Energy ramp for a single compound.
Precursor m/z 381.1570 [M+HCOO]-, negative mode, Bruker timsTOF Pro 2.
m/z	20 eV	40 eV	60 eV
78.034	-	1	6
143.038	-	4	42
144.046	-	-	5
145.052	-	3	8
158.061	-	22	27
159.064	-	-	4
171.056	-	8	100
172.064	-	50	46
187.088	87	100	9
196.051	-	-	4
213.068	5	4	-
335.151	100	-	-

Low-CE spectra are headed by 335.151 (C19H19N4O2-); high-CE spectra are headed by 171.056 (C10H7N2O-).
Q: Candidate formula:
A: C19H20N4O2
Q: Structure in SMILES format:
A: COc1cc(CNC(=O)NC(C)c2ccncc2)c2ccccc2n1
